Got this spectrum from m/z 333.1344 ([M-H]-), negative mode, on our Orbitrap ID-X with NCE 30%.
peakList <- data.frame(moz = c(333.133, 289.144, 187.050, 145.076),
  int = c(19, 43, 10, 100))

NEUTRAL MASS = 334.1430
CANDIDATE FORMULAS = C14H19ClN8 (-1.3 ppm), C15H23FO7 (-3.3 ppm), C11H25ClF2N4OS (+3.3 ppm), C19H18N4O2 (-3.9 ppm), C19H23FO2S (+4.2 ppm); 31 CHNOPSFCl formulas within 5 ppm
FORMULA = C19H18N4O2
FRAGMENTS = 289.144 C18H17N4-
NEUTRAL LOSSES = CO2 (carbon dioxide) to 289.144
GROUPS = carboxylic acid; aniline nitrogen; benzene ring; pyrimidine
SMILES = c1cc(C(=O)O)ccc1Nc1ccnc(Nc2cc(C)cc(C)c2)n1
